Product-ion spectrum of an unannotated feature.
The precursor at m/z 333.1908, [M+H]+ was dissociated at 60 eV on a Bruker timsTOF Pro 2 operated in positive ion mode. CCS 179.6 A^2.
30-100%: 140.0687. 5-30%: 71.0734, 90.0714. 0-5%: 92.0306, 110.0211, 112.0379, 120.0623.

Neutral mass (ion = [M+H]+): 333.1908 - 1.0073 = 332.1835 Da.
Taking C15H23F3N4O from the 28 candidates at 10 ppm (+3.4 ppm error, RDBE 5).
Major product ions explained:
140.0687 C5H9F3N+, loss of C10H15N3O
120.0623 C5H8F2N+, loss of C10H16FN3O
71.0734 C4H9N+, loss of C11H15F3N3O
The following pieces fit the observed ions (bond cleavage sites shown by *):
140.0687 *C(C)N(C)CC(F)(F)F
71.0734 *CN(C)C(*)C
Confirmed: Cc1n[nH]cc1C1CCN(C(=O)C(C)N(C)CC(F)(F)F)CC1 (C15H23F3N4O).
